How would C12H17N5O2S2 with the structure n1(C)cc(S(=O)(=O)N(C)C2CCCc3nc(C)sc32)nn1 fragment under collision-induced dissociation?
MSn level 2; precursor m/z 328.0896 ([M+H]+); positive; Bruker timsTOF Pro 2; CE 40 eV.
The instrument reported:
183.0954 [100]
154.0685 [3]
152.0531 [25]
126.0375 [25]
114.0376 [4]
111.0273 [2]
85.0114 [4]
70.0656 [6]
Collision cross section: 171.9
